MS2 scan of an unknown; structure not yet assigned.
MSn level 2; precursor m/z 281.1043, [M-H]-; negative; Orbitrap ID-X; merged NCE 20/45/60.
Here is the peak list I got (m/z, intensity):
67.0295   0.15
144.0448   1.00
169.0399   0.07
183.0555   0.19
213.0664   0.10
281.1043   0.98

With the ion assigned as [M-H]-, the free molecule has mass 281.1043 + 1.0073 = 282.1116.
A 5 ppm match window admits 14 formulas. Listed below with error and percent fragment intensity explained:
C15H14N4O2 -0.4 ppm, 100%
C7H16ClFN8O -1.4 ppm, 100%
C10H15ClN8 +2.7 ppm, 33%
C12H15FN4O3 -4.4 ppm, 77%
Rather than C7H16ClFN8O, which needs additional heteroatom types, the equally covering C15H14N4O2 is selected (-0.4 ppm, RDBE 11).
Going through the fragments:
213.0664 C12H9N2O2-, loss of C3H4N2
183.0555 C11H7N2O-, loss of C4H6N2O
169.0399 C10H5N2O-, loss of C5H8N2O
144.0448 C9H6NO-, loss of C6H7N3O
67.0295 C3H3N2-, loss of C12H10N2O2
Candidate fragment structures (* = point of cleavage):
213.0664 *CCNC(=O)c1c[nH]c(=O)c2ccccc12
144.0448 *c1c[nH]c(=O)c2ccccc12
67.0295 *n1ccnc1
The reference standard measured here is EiM08-40244, C15H14N4O2, O=C(NCCn1ccnc1)c1c[nH]c(=O)c2ccccc12.
